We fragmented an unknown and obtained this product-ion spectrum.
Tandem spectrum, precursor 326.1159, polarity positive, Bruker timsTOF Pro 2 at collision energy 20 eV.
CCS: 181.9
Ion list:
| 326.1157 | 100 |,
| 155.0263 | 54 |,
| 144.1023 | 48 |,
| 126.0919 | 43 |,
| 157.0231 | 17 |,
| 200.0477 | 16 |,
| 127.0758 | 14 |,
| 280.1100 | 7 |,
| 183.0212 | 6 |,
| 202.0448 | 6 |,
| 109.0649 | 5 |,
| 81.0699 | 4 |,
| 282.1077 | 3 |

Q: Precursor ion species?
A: [M+H]+
Q: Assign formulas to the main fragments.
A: 280.1100 C15H19ClNO2+; 200.0477 C9H11ClNO2+; 183.0212 C9H8ClO2+; 155.0263 C8H8ClO+; 144.1023 C7H14NO2+; 127.0758 C7H11O2+; 126.0919 C7H12NO+; 109.0649 C7H9O+
Q: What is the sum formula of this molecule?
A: C16H20ClNO4
Q: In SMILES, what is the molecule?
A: c1c(Cl)ccc(OC)c1CC(=O)NC1CCC(C(=O)O)CC1
